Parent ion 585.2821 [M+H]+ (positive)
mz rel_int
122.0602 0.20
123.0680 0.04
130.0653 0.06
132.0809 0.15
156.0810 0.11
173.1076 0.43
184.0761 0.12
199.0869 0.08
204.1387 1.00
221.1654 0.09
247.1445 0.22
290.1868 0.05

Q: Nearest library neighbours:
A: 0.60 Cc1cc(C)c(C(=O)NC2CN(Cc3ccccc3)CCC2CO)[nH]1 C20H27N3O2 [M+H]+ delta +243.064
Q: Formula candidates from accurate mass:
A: C17H46ClN10O6PS (-0.1 ppm), C32H36N6O5 (+0.2 ppm), C21H47ClF2N6O4S2 (-1.5 ppm); 236 CHNOPSFCl formulas within 5 ppm
Q: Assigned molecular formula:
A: C32H36N6O5
Q: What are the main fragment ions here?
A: 247.1445 C14H19N2O2+, 221.1654 C13H21N2O+, 204.1387 C13H18NO+, 184.0761 C12H10NO+, 173.1076 C11H13N2+, 156.0810 C11H10N+, 132.0809 C9H10N+, 122.0602 C7H8NO+
Q: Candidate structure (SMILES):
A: COc1ccc(C2(CNC(=O)C(C)(Cc3c[nH]c4ccccc34)NC(=O)Nc3ccc([N+](=O)[O-])cc3)CCCCC2)nc1
Q: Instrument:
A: Orbitrap ID-X
Q: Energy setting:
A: 60% (normalized)
